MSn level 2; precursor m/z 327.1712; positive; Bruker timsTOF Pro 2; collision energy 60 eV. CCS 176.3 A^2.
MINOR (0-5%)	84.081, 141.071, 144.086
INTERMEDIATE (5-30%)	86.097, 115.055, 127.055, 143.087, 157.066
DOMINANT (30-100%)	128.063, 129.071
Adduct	[M+H]+
Formula	C19H22N2O3
Smiles	c1cccc2c1C1(CC2)CC(=O)N(CC(=O)N2CCCCC2)C1=O
